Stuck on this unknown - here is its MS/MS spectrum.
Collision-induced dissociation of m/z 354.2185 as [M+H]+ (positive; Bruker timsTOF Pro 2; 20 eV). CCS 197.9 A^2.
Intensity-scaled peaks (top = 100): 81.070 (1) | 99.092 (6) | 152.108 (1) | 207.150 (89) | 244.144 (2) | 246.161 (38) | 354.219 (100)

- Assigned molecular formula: C21H27N3O2
- Propose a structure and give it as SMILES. O=C(C1CC=CCC1)N1CCN(CC(=O)N2CCc3ccccc32)CC1
